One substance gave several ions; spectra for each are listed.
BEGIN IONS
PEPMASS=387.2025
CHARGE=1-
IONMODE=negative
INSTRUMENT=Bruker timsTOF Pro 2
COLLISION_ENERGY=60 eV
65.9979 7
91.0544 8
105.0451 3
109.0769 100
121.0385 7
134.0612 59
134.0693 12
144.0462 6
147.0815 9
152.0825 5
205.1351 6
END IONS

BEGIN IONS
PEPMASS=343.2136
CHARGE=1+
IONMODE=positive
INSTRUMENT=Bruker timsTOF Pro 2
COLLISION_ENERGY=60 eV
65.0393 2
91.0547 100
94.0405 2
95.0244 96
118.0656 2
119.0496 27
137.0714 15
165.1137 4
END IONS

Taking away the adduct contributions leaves 342.2043 from 387.2025 as [M+HCOO]-; 342.2063 from 343.2136 as [M+H]+.
Q: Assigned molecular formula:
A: C19H26N4O2
Q: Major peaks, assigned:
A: from the [M+H]+ precursor, 165.1137 C8H13N4+, 137.0714 C7H9N2O+, 119.0496 C8H7O+, 95.0244 C4H3N2O+, 91.0547 C7H7+
Q: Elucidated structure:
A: CCCn1cc(C(=O)NC(C)C(C)NC(=O)c2ccccc2C)cn1
